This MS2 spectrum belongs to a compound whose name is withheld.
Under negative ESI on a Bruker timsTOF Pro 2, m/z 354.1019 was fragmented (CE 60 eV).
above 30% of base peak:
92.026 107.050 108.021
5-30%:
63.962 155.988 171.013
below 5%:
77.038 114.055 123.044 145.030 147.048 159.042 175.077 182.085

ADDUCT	[M-H]-
FORMULA	C16H21NO6S
SMILES	COc1ccc(S(=O)(=O)CC(C)C(=O)N2CCCC2C(=O)O)cc1
